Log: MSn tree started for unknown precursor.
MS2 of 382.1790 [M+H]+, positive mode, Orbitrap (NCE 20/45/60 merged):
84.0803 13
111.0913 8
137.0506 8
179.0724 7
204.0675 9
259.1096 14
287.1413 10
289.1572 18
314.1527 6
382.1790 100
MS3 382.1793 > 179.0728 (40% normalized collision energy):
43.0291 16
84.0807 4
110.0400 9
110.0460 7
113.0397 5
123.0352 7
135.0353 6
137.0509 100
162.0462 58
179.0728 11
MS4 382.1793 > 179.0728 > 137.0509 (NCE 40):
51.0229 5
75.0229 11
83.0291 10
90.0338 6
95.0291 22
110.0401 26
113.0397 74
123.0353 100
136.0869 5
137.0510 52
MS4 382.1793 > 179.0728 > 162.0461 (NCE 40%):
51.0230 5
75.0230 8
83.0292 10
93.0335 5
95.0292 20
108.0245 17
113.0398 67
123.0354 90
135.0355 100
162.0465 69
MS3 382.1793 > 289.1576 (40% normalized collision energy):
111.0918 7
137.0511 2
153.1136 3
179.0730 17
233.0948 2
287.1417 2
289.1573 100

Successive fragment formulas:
C19H21FN7O+ -(C5H3NO)-> C14H18FN6+
Which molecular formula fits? C19H20FN7O. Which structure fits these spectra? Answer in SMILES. c1(Nc2ccc(F)cc2)nc(NN=Cc2ccco2)nc(N2CCCCC2)n1.
